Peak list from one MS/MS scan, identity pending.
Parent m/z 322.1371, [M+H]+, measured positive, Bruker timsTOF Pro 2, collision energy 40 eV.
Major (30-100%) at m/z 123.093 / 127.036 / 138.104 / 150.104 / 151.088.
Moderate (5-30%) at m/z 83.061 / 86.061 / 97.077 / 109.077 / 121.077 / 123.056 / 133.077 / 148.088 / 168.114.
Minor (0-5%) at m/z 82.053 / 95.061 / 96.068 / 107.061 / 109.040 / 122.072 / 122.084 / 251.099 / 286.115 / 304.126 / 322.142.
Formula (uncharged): C16H17F2N3O2
Functional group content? amide; benzene ring; imidazole; aryl fluoride
SMILES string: O=C(Cc1ccc(F)c(F)c1)NC1CCOC1c1nccn1C
